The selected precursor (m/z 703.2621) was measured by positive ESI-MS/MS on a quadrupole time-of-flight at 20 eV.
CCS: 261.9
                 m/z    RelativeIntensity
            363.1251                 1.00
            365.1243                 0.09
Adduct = [2M+Na]+
Neutral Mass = 340.1358
Formula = C18H20N4OS
